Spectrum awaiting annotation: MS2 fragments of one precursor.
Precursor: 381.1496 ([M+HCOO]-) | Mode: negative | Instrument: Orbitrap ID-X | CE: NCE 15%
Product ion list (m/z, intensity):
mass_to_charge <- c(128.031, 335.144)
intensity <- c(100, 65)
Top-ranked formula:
C15H18F2N6O
What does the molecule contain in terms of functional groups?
urea; benzene ring; pyrimidine; aryl fluoride
Proposed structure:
CN(C)c1nc(N(C)C)ncc1NC(=O)Nc1cc(F)cc(F)c1
